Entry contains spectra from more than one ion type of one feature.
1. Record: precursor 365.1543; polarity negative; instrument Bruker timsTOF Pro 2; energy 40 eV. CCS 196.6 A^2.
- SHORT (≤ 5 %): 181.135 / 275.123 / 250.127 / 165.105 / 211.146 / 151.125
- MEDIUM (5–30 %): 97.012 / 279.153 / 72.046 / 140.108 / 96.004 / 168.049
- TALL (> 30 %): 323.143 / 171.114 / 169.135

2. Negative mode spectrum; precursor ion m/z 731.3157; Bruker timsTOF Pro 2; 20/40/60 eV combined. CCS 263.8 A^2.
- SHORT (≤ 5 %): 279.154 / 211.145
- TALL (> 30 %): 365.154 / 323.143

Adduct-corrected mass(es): 366.1616 from 365.1543 as [M-H]-, 366.1615 from 731.3157 as [2M-H]-.
1. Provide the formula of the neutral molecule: C18H26N2O4S
2. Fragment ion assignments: from the [2M-H]- precursor, 365.154 C18H25N2O4S-, 323.143 C16H23N2O3S-, 279.154 C15H23N2OS-
3. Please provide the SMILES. CC(=O)N(CC(=O)O)C1CCCN(C(=O)CCCc2cccs2)CC1
